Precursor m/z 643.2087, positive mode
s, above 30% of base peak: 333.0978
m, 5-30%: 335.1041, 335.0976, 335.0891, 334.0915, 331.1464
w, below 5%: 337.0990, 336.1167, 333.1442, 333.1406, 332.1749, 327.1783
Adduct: [2M+Na]+
Formula: C15H19ClN2O3
Instrument: Bruker timsTOF Pro 2
Collision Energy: stepped 20/40/60 eV
Ccs: 247.2
